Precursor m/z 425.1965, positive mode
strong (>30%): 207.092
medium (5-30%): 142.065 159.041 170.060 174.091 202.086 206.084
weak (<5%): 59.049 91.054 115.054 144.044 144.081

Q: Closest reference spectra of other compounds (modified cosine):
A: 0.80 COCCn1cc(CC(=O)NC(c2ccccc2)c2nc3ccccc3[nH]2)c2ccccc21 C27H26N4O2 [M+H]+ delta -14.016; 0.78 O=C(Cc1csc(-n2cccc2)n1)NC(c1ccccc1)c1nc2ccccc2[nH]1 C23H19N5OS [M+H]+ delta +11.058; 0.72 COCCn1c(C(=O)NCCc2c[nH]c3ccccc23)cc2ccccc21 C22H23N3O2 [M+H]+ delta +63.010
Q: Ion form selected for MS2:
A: [M+H]+
Q: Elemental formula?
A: C26H24N4O2
Q: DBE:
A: 17
Q: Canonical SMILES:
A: COCCn1c(C(=O)NC(c2ccccc2)c2nc3ccccc3[nH]2)cc2ccccc21
Q: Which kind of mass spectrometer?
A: Orbitrap ID-X
Q: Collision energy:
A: NCE 60
